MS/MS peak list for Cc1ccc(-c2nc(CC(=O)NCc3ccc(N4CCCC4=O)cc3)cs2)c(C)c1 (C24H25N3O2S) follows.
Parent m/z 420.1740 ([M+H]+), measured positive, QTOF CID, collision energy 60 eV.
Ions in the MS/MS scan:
174.0920[100%] "C11H12NO+"
106.0655[45%] "C7H8N+"
131.0861[17%] "C10H11+"
146.0968[8%] "C10H12N+"
119.0732[8%] "C8H9N+"
118.0655[4%] "C8H8N+"
144.0811[4%] "C10H10N+"
91.0548[3%] "C7H7+"
132.0841[3%]
202.0692[3%] "C12H12NS+"
145.0882[3%] "C10H11N+"
